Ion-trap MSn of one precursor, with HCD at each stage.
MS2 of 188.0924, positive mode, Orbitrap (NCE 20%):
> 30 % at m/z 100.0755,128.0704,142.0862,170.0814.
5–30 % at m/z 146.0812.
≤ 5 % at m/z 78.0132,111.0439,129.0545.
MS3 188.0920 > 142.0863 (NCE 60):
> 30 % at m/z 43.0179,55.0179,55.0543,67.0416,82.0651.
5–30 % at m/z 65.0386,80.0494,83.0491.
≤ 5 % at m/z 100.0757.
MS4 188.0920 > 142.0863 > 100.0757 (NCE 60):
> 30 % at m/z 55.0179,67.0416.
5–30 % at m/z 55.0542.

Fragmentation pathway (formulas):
C8H14NO4+ -(CH2O2)-> C7H12NO2+ -(C2H2O)-> C5H10NO+
{"adduct": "[M+H]+", "formula": "C8H13NO4", "class": "Organic acids and derivatives > Keto acids and derivatives > Medium-chain keto acids and derivatives", "smiles": "CC(=O)NC(C)C(=O)CCC(=O)O", "name": "Alaremycin 2"}
